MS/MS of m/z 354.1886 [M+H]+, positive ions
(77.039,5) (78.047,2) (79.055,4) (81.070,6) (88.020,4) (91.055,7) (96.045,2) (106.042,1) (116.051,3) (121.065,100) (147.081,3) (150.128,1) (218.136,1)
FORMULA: C19H25F2NO3
FRAGMENTS: 121.065 C8H9O+, 91.055 C4H8FO+, 88.020 C3H3FNO+, 81.070 C6H9+, 77.039 C3H6FO+
GROUPS: amide; methoxy; benzene ring; pyrrolidine
SMILES: COc1ccc(C2(C(=O)N3CCC(OC(F)F)C3)CCCCC2)cc1
INSTRUMENT: Bruker timsTOF Pro 2
COLLISION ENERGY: 60 eV
